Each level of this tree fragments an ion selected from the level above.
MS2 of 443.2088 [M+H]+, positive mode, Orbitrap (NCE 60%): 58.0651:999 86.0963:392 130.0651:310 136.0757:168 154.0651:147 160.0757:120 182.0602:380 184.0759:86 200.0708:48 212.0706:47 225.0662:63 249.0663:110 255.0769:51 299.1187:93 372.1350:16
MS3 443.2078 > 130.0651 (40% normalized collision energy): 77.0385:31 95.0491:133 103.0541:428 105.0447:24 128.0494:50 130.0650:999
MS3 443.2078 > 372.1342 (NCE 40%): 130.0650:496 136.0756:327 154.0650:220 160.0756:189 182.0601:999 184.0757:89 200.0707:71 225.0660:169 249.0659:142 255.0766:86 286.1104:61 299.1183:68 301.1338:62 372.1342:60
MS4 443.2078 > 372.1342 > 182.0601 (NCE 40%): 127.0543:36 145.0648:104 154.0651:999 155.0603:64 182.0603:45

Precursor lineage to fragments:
C26H27N4O3+ -(C17H19N3O3)-> C9H8N+
C26H27N4O3+ -(C4H9N)-> C22H18N3O3+
1. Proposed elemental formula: C26H26N4O3
2. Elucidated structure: COc1ccc2c(c1)c(C1=C(c3c[nH]c4ccccc34)C(=O)NC1=O)cn2CCCN(C)C
3. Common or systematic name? 3-[1-[3-(Dimethylamino)propyl]-5-methoxy-1H-indol-3-yl]-4-(1H-indol-3-yl)-1H-pyrrole-2,5-dione
